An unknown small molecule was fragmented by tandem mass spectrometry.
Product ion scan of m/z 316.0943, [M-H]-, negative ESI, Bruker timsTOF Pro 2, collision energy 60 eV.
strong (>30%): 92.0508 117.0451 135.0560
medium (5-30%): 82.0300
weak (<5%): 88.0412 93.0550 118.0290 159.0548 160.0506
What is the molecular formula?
C15H15N3O5
SMILES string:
Cc1ocnc1C(=O)Nc1ccc(C(=O)NCCC(=O)O)cc1
Can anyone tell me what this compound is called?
3-{[4-(5-methyl-1,3-oxazole-4-amido)phenyl]formamido}propanoic acid
